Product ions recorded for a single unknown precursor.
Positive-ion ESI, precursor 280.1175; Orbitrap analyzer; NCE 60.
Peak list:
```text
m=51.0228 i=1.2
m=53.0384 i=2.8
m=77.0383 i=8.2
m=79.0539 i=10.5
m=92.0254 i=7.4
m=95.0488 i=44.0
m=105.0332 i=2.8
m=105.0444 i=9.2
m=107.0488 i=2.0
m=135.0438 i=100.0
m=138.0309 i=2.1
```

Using [M+H]+, the arithmetic 280.1175 - 1.0073 gives 279.1102 Da for M.
Within 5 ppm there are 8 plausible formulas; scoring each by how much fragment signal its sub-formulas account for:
C14H17NO5 -1.6 ppm, 95%
C8H18N5O4P +2.1 ppm, 41%
C15H18FNOS +3.3 ppm, 42%
m/z 135.0438: C8H7O2+ (C14H17NO5); unassigned (C15H18FNOS).
Going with C14H17NO5 here - most fragments fit it, -1.6 ppm off, RDBE 7.
Top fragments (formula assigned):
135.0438 C8H7O2+, loss of C6H11NO3; methylenedioxybenzyl or methoxybenzoyl
95.0488 C6H7O+, loss of C8H11NO4
92.0254 C6H4O+, loss of C8H14NO4
79.0539 C6H7+, loss of C8H11NO5
77.0383 C6H5+, loss of C8H13NO5; phenyl
Spectrum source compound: COc1ccccc1C(=O)N1CCOCC1CC(=O)O, C14H17NO5.
